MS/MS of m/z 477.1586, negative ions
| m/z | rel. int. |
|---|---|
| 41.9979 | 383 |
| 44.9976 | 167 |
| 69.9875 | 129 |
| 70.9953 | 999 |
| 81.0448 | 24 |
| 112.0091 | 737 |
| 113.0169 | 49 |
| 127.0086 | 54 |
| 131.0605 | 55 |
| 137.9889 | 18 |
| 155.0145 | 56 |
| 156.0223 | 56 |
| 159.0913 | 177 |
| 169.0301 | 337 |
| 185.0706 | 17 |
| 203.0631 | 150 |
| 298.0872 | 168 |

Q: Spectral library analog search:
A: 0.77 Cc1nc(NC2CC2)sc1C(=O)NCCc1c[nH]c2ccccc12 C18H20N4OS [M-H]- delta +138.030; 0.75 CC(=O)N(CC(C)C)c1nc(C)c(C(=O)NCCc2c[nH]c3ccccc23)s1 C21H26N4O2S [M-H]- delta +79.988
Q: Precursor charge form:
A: [M+HCOO]-
Q: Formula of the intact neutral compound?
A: C24H24N4O2S
Q: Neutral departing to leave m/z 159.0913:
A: C15H14N2O4S
Q: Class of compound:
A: Indoles and derivatives / Indoles
Q: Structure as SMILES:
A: CC(=O)N(Cc1ccccc1)c1nc(C)c(C(=O)NCCc2c[nH]c3ccccc23)s1
Q: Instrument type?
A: Orbitrap ID-X
Q: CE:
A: NCE 60%
